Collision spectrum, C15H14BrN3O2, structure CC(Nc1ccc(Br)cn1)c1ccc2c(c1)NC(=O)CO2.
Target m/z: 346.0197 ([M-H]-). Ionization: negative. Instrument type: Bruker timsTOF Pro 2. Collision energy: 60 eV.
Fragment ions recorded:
strong (>30%): 146.061 [C9H8NO-] 78.919 [Br-] 144.046 [C9H6NO-] 174.057 [C10H8NO2-]
medium (5-30%): 170.955 119.049 [C8H7O-]
weak (<5%): 116.052 [C8H6N-] 102.034 [C7H4N-]
Ion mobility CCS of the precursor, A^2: 180.1
